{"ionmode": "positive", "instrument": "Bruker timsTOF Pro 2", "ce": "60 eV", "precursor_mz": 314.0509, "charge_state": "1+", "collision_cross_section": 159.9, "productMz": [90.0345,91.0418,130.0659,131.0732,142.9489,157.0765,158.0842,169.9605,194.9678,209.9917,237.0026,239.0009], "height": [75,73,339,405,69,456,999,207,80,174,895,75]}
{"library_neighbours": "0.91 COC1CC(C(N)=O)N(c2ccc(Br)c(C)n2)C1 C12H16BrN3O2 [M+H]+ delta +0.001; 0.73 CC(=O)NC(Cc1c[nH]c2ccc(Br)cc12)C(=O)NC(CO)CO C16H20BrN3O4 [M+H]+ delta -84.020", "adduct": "[M+H]+", "neutral_mass": "313.0426", "formula": "C12H16BrN3O2", "fragments": "237.0026 C10H10BrN2+, 209.9917 C9H9BrN+, 169.9605 C6H5BrN+, 158.0842 C10H10N2+, 157.0765 C10H9N2+", "smiles": "COC1CC(C(N)=O)N(c2cc(C)c(Br)cn2)C1", "name": "(2S,4S)-1-(5-bromo-4-methylpyridin-2-yl)-4-methoxypyrrolidine-2-carboxamide"}
